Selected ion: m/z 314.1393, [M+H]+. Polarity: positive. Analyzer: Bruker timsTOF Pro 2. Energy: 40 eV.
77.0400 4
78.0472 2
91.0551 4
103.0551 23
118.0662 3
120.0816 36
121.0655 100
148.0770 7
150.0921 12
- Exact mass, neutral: 313.1314
- Formula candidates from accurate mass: C18H19NO4 (+2.0 ppm), C10H24ClN5O2S (-6.1 ppm), C19H20FNS (+6.3 ppm), C8H18ClF2N9 (-6.9 ppm); 37 CHNOPSFCl formulas within 10 ppm
- What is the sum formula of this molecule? C18H19NO4
- Determine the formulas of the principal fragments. 121.0655 C8H9O+, 120.0816 C8H10N+, 103.0551 C8H7+
- Class-specific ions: 121.0655 = methoxybenzyl; 91.0551 = benzyl/tropylium; 77.0400 = phenyl
- Double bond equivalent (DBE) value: 10
- Which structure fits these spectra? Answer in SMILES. COc1ccc(CC(=O)NCC(C(=O)O)c2ccccc2)cc1
- Putative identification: 3-[2-(4-methoxyphenyl)acetamido]-2-phenylpropanoic acid
